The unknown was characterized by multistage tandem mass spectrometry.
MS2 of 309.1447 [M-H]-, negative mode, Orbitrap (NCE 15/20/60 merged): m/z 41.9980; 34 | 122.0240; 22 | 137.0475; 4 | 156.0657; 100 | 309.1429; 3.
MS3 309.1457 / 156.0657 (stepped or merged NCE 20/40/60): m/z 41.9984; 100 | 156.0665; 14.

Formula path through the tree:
C15H21N2O5-, minus C8H11NO2 gives C7H10NO3-
Q: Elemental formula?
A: C15H22N2O5
Q: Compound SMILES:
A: COc1ccc(NC(=O)NCC2(O)CCOCC2)c(OC)c1
